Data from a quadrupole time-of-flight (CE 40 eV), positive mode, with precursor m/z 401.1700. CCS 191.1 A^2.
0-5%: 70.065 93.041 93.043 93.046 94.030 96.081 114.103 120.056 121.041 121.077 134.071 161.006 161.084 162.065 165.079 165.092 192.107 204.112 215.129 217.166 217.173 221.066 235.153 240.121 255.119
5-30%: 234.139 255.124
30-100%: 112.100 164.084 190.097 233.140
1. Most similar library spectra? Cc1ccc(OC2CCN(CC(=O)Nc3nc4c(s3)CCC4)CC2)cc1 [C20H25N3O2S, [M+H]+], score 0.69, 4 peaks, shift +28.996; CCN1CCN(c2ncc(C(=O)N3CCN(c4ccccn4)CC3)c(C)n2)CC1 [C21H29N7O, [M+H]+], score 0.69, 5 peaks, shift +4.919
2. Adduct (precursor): [M+Na]+
3. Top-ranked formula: C20H22N6O2
4. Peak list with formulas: 255.124 C14H15N4O+, 233.140 C12H17N4O+, 190.097 C10H12N3O+, 112.100 C6H12N2+, 70.065 C4H8N+
5. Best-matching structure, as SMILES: Cc1cnc(C(=O)N2CCN(C(C)c3nc(-c4ccccc4)no3)CC2)cn1
6. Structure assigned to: 2-methyl-5-{4-[1-(3-phenyl-1,2,4-oxadiazol-5-yl)ethyl]piperazine-1-carbonyl}pyrazine
